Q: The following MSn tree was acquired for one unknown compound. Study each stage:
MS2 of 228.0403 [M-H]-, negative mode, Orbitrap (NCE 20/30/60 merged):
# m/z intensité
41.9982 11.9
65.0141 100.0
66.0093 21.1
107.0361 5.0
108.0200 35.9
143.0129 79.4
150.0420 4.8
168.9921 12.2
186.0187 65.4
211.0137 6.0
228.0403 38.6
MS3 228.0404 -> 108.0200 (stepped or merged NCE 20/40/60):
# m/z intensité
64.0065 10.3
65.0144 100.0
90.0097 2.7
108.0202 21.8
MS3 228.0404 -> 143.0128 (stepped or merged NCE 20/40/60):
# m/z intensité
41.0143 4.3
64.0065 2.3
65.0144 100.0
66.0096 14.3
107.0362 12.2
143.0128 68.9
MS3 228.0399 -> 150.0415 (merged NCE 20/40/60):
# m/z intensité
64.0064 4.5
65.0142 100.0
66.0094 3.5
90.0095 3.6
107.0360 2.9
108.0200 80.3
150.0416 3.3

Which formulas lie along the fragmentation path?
C6H7ClN7O- -(C2H3N3O)-> C4H4ClN4-
What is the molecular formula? C6H8ClN7O
Common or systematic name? Amiloride
Give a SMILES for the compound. c1(N)nc(N)c(C(=O)N=C(N)N)nc1Cl
